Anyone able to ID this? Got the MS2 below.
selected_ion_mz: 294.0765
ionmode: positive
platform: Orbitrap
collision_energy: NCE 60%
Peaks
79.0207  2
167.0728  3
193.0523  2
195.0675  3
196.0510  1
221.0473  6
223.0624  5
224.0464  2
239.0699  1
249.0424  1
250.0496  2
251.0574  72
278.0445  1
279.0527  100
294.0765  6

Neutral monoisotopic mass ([M+H]+): 294.0765 - 1.0073 = 293.0692 Da
Candidates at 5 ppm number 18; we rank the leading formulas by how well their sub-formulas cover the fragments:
C9H15N3O6S +3.6 ppm, 100%
C17H11NO4 +1.4 ppm, 99%
C11H12N5O3P +4.9 ppm, 99%
Rather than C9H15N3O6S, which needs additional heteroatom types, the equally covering C17H11NO4 is selected (+1.4 ppm, RDBE 13).
Product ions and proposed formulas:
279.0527 C16H9NO4+, loss of a methyl radical (CH3)
251.0574 C15H9NO3+, loss of C2H3O
223.0624 C14H9NO2+, loss of C3H3O2
221.0473 C14H7NO2+, loss of C3H5O2
Structural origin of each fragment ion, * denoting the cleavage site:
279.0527 *Oc1cccc2c1cc1c3c(cc4c(c32)OCO4)C(=O)N1
Likely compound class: Aristolactams
Name: Aristololactam; Formula: C17H11NO4; SMILES: COc1cccc2c1cc1c3c(cc4c(c32)OCO4)C(=O)N1
